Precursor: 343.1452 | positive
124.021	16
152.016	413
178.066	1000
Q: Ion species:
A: [M+H]+
Q: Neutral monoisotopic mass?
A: 342.1380
Q: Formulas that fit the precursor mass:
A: C19H19FN2O3 (-0.1 ppm), C12H27N2O5PS (+0.3 ppm), C11H23FN4O5S (+1.8 ppm), C15H28Cl2O4 (+4.3 ppm), C16H26ClF3S (-4.9 ppm); 35 CHNOPSFCl formulas within 5 ppm
Q: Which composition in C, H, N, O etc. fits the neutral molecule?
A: C19H19FN2O3
Q: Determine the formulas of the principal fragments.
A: 178.066 C10H9FNO+
Q: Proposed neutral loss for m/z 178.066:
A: C9H11NO2
Q: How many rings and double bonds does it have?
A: 11
Q: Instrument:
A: Orbitrap ID-X
Q: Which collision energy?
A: NCE 30
